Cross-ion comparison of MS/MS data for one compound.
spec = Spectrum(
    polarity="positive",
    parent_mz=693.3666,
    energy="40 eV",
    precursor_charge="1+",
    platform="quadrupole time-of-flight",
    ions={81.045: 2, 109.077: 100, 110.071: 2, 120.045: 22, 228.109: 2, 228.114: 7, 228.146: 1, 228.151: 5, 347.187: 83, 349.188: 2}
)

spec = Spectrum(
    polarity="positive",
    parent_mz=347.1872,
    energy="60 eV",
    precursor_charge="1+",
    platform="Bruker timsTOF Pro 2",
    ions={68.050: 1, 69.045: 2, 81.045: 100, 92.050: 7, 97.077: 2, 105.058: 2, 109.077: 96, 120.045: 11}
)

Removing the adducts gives 346.1797 from 693.3666 as [2M+H]+; 346.1799 from 347.1872 as [M+H]+.
FORMULA	C21H22N4O
FRAGMENTS	from the [M+H]+ precursor, 120.045 C7H6NO+; 109.077 C6H9N2+; 92.050 C6H6N+; 81.045 C4H5N2+
SMILES	n1(CC)ccnc1CNc1ccc(C(=O)N2CCc3ccccc32)cc1
NAME	4-(2,3-dihydro-1H-indole-1-carbonyl)-N-[(1-ethyl-1H-imidazol-2-yl)methyl]aniline
